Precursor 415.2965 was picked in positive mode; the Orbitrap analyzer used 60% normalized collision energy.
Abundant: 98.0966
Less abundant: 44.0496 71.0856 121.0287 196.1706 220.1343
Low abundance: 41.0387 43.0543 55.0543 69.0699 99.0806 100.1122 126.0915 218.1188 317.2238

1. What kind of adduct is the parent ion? [M+H]+
2. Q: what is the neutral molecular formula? C25H38N2O3
3. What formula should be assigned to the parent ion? C25H39N2O3+
4. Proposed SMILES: CCC(CC)C(=O)N1CCCC(COc2ccc(C(=O)N3CCC(C)CC3)cc2)C1
5. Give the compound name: 2-ETHYL-1-(3-{[4-(4-METHYLPIPERIDINE-1-CARBONYL)PHENOXY]METHYL}PIPERIDIN-1-YL)BUTAN-1-ONE
